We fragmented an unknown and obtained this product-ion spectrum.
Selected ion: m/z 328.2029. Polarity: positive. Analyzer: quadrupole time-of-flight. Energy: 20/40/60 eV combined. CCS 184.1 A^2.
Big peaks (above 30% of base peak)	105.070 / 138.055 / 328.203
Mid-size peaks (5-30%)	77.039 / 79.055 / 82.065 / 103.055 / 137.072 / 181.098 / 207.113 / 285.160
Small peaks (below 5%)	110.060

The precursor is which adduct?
[M+H]+
Which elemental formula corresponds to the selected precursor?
C19H26N3O2+
From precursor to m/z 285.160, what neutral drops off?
C2H5N
Determine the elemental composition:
C19H25N3O2
Substructures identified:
amide; tertiary amine; benzene ring; piperazine
Annotation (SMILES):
CC(C)c1ocnc1C(=O)N1CCN(CCc2ccccc2)CC1
